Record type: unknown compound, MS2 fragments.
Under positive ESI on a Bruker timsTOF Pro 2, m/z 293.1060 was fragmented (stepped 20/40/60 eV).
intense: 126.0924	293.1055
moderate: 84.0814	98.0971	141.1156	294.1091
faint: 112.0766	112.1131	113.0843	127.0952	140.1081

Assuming [M+H]+, what neutral mass results? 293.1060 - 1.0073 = 292.0987 Da.
Candidate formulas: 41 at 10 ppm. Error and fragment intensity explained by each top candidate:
C10H14F2N4O4 +1.4 ppm, 86%
C13H16N4O2S -2.3 ppm, 86%
C15H17ClN2O2 +3.0 ppm, 86%
Equally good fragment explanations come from C15H17ClN2O2 and C10H14F2N4O4. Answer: C15H17ClN2O2, with +3.0 ppm error and RDBE 8.
Fragment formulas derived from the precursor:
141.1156 C8H15NO+, loss of C7H3ClNO
126.0924 C7H12NO+, loss of C8H6ClNO
113.0843 C6H11NO+, loss of C9H7ClNO
112.1131 C7H14N+, loss of C8H4ClNO2
112.0766 C6H10NO+, loss of C9H8ClNO
98.0971 C6H12N+, loss of C9H6ClNO2
84.0814 C5H10N+, loss of C10H8ClNO2; tetrahydropyridinium (piperidine type)
Q: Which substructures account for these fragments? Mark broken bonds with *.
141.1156 *CC(=O)N1CCCC(C)C1
126.0924 *C(=O)N1CCCC(C)C1
113.0843 *C(=O)N1CCCC(*)C1
112.0766 *C(=O)N1CCCC(*)C1
Top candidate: 2-chloro-4-[2-(3-methylpiperidin-1-yl)-2-oxoethoxy]benzonitrile, C15H17ClN2O2, SMILES CC1CCCN(C(=O)COc2ccc(C#N)c(Cl)c2)C1
